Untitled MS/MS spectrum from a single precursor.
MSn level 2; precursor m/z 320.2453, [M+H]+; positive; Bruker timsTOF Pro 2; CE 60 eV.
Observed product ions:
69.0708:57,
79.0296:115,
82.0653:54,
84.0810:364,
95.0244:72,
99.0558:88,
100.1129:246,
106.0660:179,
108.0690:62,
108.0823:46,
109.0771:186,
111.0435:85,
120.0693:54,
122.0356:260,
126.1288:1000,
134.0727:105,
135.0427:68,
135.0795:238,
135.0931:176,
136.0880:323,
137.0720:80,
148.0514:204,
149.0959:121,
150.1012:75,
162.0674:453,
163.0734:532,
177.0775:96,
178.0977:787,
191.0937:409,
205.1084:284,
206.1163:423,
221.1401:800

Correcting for [M+H]+, the parent compound comes out at 320.2453 - 1.0073 = 319.2380 Da.
The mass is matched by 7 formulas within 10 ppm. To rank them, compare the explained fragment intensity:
C17H29N5O +2.5 ppm, 99%
C17H37NS2 +4.0 ppm, 46%
C16H33NO5 +6.7 ppm, 46%
C15H34N3O2P -2.6 ppm, 29%
Fragment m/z 178.0977 (C9H12N3O+) is derivable from C17H29N5O only; C17H37NS2 lacks the atoms for it.
C17H29N5O accounts for the largest share of fragment intensity and is selected (+2.5 ppm, RDBE 6).
With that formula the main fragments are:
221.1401 C11H17N4O+, loss of C6H13N
206.1163 C10H14N4O+, loss of C7H16N
191.0937 C9H11N4O+, loss of C8H19N
178.0977 C9H12N3O+, loss of C8H18N2
163.0734 C8H9N3O+, loss of C9H21N2
162.0674 C8H8N3O+, loss of C9H22N2
126.1288 C8H16N+, loss of C9H14N4O
Fragmentation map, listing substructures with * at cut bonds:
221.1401 *CCNC(=O)Nc1cnc(C(C)(C)C)nc1
206.1163 *CNC(=O)Nc1cnc(C(C)(C)C)nc1
191.0937 *NC(=O)Nc1cnc(C(C)(C)C)nc1
178.0977 *C(=O)Nc1cnc(C(C)(C)C)nc1
Everything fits 1-(2-tert-butylpyrimidin-5-yl)-3-[2-(4-methylpiperidin-1-yl)ethyl]urea, C17H29N5O, SMILES CC1CCN(CCNC(=O)Nc2cnc(C(C)(C)C)nc2)CC1.
